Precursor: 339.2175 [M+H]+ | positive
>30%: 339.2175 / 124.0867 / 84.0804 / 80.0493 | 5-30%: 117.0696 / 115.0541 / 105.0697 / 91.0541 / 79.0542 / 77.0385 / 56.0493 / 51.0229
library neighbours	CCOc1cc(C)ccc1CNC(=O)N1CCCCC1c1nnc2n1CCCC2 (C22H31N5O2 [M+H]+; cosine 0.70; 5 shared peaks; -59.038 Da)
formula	C20H26N4O
fragments	124.0867 C6H10N3+, 117.0696 C9H9+, 105.0697 C8H9+, 84.0804 C5H10N+, 80.0493 C5H6N+
diagnostic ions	91.0541 = benzyl/tropylium, 84.0804 = tetrahydropyridinium (piperidine type), 77.0385 = phenyl
smiles	Cc1cc(N(C)C2CCN(C(=O)CCc3ccccc3)CC2)ncn1
instrument	Orbitrap ID-X, MSn scans merged into one pseudo-MS2
collision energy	stepped or merged NCE 20/40/45/60
